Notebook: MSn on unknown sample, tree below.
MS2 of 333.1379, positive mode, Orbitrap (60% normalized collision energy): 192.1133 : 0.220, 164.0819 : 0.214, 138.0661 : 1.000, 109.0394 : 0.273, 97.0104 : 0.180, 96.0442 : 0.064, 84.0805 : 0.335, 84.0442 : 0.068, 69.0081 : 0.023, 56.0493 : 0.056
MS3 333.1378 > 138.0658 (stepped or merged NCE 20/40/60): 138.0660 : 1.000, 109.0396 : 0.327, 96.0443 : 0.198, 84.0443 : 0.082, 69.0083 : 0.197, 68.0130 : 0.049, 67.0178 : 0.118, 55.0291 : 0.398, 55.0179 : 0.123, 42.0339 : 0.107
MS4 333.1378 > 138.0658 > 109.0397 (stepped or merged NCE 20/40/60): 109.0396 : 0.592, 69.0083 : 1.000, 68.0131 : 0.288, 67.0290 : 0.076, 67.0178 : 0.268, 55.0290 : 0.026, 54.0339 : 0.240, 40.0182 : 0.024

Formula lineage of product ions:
C16H21N4O2S+ -(C10H13NOS)-> C6H8N3O+ -(CH3N)-> C5H5N2O+
{"adduct": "[M+H]+", "formula": "C16H20N4O2S", "smiles": "Cc1cc(=O)nc(N2CCC(NC(=O)Cc3cccs3)CC2)[nH]1"}
